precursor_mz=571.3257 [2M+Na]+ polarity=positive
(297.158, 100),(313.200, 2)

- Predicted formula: C16H22N2O2
- How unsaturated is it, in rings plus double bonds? 7
- Instrument: Bruker timsTOF Pro 2
- CE: 40 eV
- CCS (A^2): 247.9
